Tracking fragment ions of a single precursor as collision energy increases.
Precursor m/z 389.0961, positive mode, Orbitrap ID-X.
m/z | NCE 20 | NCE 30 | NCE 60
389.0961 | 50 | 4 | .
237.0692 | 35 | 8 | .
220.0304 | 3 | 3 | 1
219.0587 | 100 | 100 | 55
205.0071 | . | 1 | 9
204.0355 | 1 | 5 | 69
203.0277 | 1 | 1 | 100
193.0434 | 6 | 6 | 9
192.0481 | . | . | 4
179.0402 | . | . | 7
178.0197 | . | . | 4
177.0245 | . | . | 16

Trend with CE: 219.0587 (C11H11N2OS+) dominant early, 203.0277 (C10H7N2OS+) dominant late.
Q: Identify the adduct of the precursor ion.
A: [M+H]+
Q: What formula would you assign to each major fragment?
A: 237.0692 C11H13N2O2S+; 219.0587 C11H11N2OS+; 204.0355 C10H8N2OS+; 203.0277 C10H7N2OS+; 177.0245 C9H7NOS+
Q: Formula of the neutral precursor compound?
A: C19H17FN2O4S
Q: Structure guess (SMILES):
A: s1c(N2CC(OC(=O)COc3ccc(F)cc3)C2)nc2c(OC)cccc12
